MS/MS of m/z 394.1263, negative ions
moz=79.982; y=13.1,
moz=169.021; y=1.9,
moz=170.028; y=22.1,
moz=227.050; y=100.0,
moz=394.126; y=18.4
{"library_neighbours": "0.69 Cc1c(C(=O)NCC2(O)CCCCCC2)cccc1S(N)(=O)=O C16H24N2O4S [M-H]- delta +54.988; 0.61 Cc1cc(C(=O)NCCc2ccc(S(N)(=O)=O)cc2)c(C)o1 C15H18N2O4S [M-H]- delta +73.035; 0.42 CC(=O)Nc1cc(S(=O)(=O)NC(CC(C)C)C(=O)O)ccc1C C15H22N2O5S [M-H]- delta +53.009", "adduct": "[M-H]-", "formula": "C18H25N3O3S2", "fragments": "170.028 C7H8NO2S-; 79.982 H2NO2S-", "rdbe": "8", "smiles": "Cc1ccc(S(N)(=O)=O)cc1C(=O)N(C)C(C)c1sc(C(C)C)nc1C", "instrument": "Bruker timsTOF Pro 2", "collision_energy": "stepped 20/40/60 eV", "ccs": "200.9"}
